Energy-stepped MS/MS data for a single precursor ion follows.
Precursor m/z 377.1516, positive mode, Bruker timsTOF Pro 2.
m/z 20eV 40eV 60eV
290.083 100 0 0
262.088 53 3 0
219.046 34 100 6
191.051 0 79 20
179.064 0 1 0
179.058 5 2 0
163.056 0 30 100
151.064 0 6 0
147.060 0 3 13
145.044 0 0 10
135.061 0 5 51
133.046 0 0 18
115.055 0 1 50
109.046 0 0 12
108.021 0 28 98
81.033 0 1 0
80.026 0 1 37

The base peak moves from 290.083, C15H13FNO4+, at the lowest energy to 163.056, C10H8FO+, at the highest.
Which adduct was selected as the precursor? [M+H]+. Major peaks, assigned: 290.083 C15H13FNO4+; 262.088 C14H13FNO3+; 219.046 C12H8FO3+; 191.051 C11H8FO2+; 163.056 C10H8FO+; 147.060 C10H8F+; 109.046 C7H6F+; 108.021 C6H4O2+. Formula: C19H21FN2O5. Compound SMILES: CN(CC(=O)N1CCOCC1)C(=O)c1ccc(COc2ccc(F)cc2)o1.
